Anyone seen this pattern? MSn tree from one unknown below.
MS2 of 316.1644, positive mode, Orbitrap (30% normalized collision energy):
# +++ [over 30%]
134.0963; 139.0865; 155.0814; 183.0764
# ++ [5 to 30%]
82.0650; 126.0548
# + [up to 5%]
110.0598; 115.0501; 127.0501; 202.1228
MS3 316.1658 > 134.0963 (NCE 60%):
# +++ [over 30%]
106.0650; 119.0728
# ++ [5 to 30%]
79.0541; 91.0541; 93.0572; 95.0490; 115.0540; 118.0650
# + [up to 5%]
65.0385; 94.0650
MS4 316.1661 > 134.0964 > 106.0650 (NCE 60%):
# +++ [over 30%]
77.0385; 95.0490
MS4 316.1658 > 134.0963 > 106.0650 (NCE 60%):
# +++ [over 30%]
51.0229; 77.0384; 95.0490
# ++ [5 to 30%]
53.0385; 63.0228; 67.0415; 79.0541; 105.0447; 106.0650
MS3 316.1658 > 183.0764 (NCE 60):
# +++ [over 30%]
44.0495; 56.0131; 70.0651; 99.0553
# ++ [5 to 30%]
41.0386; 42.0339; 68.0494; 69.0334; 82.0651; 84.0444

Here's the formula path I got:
C17H22N3O3+ -(C8H10N2O3)-> C9H12N+ -(C2H4)-> C7H8N+
C17H22N3O3+ -(C8H10N2O3)-> C9H12N+ -(C2H4)-> C7H8N+
C17H22N3O3+ -(C9H11N)-> C8H11N2O3+
Adduct: [M+H]+
Formula: C17H21N3O3
Smiles: CC1Cc2ccccc2N1C(=O)CCCN1C(=O)CN(C)C1=O
